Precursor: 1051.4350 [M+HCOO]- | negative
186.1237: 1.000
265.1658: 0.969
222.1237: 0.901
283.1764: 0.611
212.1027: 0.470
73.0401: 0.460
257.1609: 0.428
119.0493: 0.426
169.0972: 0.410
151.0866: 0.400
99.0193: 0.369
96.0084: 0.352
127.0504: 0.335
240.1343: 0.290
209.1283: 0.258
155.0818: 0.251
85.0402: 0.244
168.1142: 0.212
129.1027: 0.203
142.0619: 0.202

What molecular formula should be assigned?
C43H66N12O12S2
Biosynthetic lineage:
Amino acids and Peptides > Oligopeptides
Structure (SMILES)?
CCC(C)C1NC(=O)C(Cc2ccc(O)cc2)NC(=O)C(N)CSSCC(C(=O)N2CCCC2C(=O)NC(CC(C)C)C(=O)NCC(N)=O)NC(=O)C(CC(N)=O)NC(=O)C(CCC(N)=O)NC1=O
What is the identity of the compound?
oxystin
Organism(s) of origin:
Oxystelma esculentum
MS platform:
Orbitrap ID-X
Which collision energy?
merged NCE 15/20/60
